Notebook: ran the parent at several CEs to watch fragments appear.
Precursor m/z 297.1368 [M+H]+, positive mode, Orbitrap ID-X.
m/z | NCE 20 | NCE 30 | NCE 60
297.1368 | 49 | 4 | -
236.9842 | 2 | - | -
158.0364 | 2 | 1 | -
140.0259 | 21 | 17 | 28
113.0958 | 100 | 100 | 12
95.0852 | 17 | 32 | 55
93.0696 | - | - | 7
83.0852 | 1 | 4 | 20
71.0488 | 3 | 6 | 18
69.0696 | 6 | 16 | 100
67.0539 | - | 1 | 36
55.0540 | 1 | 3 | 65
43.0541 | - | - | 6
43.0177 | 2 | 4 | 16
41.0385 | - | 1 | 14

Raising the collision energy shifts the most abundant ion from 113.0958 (C7H13O+) to 69.0696 (C5H9+).
Fragments	140.0259 C7H7ClN+; 113.0958 C7H13O+; 95.0852 C7H11+; 83.0852 C6H11+; 71.0488 C4H7O+; 69.0696 C5H9+; 67.0539 C5H7+; 55.0540 C4H7+
Formula	C15H21ClN2O2
Smiles	C(=O)(NC(C)c1ccc(Cl)cn1)C1(CC)CCOCC1
Name	N-[(1S)-1-(5-chloropyridin-2-yl)ethyl]-4-ethyloxane-4-carboxamide
